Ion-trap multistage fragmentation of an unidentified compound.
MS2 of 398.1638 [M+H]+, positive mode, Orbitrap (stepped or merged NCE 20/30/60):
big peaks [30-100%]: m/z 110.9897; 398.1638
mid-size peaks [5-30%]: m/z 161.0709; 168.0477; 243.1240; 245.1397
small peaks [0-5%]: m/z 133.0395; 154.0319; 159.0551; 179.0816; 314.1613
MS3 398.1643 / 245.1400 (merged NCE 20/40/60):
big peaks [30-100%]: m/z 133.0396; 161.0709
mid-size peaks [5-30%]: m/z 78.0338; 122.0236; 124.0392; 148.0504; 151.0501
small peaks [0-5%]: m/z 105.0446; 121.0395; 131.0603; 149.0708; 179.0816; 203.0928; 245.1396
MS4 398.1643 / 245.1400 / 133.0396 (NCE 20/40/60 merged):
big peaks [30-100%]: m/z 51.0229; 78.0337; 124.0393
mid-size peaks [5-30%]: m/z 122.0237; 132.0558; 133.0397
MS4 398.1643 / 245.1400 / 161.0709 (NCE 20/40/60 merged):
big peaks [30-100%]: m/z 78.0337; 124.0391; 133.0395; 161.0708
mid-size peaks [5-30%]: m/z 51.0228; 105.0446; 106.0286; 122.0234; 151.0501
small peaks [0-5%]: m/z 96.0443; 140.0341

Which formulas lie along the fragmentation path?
C20H24N5O2S+, minus C7H7NOS gives C13H17N4O+
{"formula": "C20H23N5O2S", "smiles": "CCCc1noc(-c2cccnc2N2CCCN(C(=O)c3cccs3)CC2)n1", "name": "1-[3-(3-PROPYL-1,2,4-OXADIAZOL-5-YL)PYRIDIN-2-YL]-4-(THIOPHENE-2-CARBONYL)-1,4-DIAZEPANE"}
